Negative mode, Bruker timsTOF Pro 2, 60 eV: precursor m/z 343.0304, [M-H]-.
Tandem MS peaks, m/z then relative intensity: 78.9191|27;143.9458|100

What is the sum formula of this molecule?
C13H17BrN2O4
Propose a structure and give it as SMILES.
CC(C)n1cc(Br)cc1C(=O)N1CCOCC1C(=O)O
